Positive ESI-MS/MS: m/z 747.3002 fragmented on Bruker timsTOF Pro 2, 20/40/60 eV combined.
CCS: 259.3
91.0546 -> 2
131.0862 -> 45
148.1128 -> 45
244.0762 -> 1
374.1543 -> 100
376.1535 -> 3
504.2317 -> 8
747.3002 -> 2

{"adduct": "[2M+H]+", "formula": "C19H23N3O3S", "precursor_ion": "C38H47N6O6S2+", "fragments": "148.1128 C10H14N+; 131.0862 C10H11+", "smiles": "NS(=O)(=O)c1ccc(CCNC(=O)NC(c2ccccc2)C2CC2)cc1"}
